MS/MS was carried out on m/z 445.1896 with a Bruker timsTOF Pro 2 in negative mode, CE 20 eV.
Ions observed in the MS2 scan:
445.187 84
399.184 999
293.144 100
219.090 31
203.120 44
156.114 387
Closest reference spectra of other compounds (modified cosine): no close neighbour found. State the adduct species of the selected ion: [M+HCOO]-. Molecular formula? C21H25FN4O3. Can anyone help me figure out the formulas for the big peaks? 399.184 C21H24FN4O3-; 156.114 C7H14N3O-. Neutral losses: CH2O2 (formic acid from the adduct) to 399.184. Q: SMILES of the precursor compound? CNC(=O)NC1CCN(C(=O)NCc2ccccc2Oc2cccc(F)c2)CC1.
